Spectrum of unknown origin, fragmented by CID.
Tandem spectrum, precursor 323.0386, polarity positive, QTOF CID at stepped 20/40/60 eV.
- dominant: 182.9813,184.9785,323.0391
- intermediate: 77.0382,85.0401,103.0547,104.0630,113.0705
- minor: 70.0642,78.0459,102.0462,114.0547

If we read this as [M+H-NH3]+, the neutral should be 323.0386 + 16.0193 = 339.0579 Da.
Allowing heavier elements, C14H18BrN3O2 fits at -1.1 ppm (RDBE 7).
Fragment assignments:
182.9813 C8H8Br+, loss of C6H8N2O2
113.0705 C5H9N2O+, loss of C9H7BrO
104.0630 C8H8+, loss of C6H8BrN2O2
103.0547 C8H7+, loss of C6H9BrN2O2
85.0401 C3H5N2O+, loss of C11H11BrO
77.0382 C6H5+, loss of C8H11BrN2O2; phenyl
70.0642 C4H8N+, loss of C10H8BrNO2; pyrrolinium (proline/pyrrolidine immonium)
Putative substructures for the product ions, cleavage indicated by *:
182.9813 *Cc1ccc(C)c(Br)c1
113.0705 *C1CCN(C(N)=O)C1
104.0630 *Cc1ccc(C)c(*)c1
103.0547 *Cc1ccc(C)c(*)c1
Our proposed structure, Cc1ccc(CC(=O)NC2CCN(C(N)=O)C2)cc1Br, matches the formula C14H18BrN3O2.
